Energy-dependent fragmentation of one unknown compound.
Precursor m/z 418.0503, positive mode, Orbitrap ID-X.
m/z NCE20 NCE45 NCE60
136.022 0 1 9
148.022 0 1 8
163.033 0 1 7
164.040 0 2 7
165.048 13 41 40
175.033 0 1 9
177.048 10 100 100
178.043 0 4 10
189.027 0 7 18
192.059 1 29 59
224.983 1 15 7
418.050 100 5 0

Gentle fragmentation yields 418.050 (C16H15F3N3O3S2+) as the main ion, while stronger fragmentation makes 177.048 (C9H9N2S+) the main ion.
adduct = [M+H]+
fragments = 224.983 C7H4F3O3S+, 192.059 C9H10N3S+, 177.048 C9H9N2S+, 165.048 C8H9N2S+
formula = C16H14F3N3O3S2
smiles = Cn1nc(-c2cccs2)cc1CNS(=O)(=O)c1ccc(OC(F)(F)F)cc1
